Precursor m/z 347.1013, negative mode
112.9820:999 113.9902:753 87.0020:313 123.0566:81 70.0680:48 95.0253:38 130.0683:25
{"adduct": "[M-H]-", "candidate_formulas": "C12H23ClF2N2O3S (-0.1 ppm), C10H19F3N4O4S (+1.9 ppm), C20H19ClF2O (-1.9 ppm), C16H20N4OS2 (+2.1 ppm), C10H16F4N4O5 (+8.3 ppm); 96 CHNOPSFCl formulas within 10 ppm", "formula": "C16H20N4OS2", "name": "2,3-dimethyl-N-[(5-phenyl-1,3,4-thiadiazol-2-yl)methyl]thiomorpholine-4-carboxamide", "smiles": "CC1SCCN(C(=O)NCc2nnc(-c3ccccc3)s2)C1C", "instrument": "Bruker timsTOF Pro 2", "collision_energy": "60 eV", "ccs": "187.2"}
